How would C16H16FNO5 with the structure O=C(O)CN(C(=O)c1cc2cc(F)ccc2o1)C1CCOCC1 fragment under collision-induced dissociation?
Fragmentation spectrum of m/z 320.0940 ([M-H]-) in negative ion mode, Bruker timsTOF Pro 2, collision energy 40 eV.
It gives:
101.040 23 C8H5-
115.019 5 C8H3O-
121.046 38 C8H6F-
122.061 2 C7H8NO-
129.035 4 C9H5O-
135.025 100 C8H4FO-
137.041 2 C8H6FO-
148.034 4
149.041 100
189.072 4
191.038 8
192.047 2 C10H7FNO2-
